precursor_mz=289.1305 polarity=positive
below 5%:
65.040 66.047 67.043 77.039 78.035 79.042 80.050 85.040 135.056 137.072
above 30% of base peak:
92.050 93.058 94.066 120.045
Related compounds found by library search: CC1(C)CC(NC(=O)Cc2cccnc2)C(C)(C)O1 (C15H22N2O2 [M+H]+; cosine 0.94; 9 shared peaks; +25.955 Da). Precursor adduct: [M+H]+. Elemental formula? C14H16N4O3. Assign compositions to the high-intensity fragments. 120.045 C7H6NO+; 94.066 C6H8N+; 93.058 C6H7N+. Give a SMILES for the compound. O=C(Cc1ccncc1)NC1COCC1Oc1cn[nH]c1. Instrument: Bruker timsTOF Pro 2. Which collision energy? 60 eV. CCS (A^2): 167.5.
